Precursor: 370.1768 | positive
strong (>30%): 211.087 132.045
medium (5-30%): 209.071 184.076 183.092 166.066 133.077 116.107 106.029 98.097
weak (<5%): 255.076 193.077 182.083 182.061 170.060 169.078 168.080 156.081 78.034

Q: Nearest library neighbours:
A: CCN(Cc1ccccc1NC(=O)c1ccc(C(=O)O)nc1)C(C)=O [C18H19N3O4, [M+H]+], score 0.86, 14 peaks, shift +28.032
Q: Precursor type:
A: [M+H]+
Q: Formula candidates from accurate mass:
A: C20H29ClFNS (+0.5 ppm), C17H24FN3O5 (-1.3 ppm), C20H23N3O4 (+1.8 ppm), C12H27N5O6S (+3.6 ppm); 66 CHNOPSFCl formulas within 10 ppm
Q: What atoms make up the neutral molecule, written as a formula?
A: C20H23N3O4
Q: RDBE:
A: 11
Q: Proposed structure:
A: CC1CN(Cc2ccccc2NC(=O)c2ccc(C(=O)O)nc2)CC(C)O1
Q: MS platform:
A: Bruker timsTOF Pro 2
Q: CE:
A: 40 eV
Q: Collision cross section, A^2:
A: 193.6
